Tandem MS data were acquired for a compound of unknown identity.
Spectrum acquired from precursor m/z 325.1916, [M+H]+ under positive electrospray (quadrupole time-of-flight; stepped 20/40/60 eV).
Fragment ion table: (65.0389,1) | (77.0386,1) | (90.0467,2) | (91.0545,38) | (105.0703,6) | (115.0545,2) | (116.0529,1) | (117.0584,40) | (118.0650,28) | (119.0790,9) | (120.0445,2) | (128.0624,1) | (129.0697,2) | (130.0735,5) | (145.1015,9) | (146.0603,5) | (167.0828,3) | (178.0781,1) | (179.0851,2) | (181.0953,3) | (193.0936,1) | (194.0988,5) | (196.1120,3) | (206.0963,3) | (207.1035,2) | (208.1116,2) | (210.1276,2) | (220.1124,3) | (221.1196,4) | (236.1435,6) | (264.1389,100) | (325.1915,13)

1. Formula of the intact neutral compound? C20H24N2O2
2. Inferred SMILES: Cc1cccc(C2CC(Nc3cccc(C(=O)NCCO)c3)C2)c1
